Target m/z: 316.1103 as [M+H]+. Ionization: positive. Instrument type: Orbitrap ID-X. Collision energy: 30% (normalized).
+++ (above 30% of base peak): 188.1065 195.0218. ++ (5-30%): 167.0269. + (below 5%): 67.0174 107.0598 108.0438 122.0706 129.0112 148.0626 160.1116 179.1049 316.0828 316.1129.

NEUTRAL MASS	315.1041
PRECURSOR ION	C16H18N3O2S+
FRAGMENTS	195.0218 C8H7N2O2S+; 188.1065 C12H14NO+; 167.0269 C7H7N2OS+
FORMULA	C16H17N3O2S
RDBE	10
GROUPS	amide, thioether, benzene ring, pyrimidine
SMILES	Cc1cccc(C)c1NC(=O)CC1CSc2nccc(=O)n21
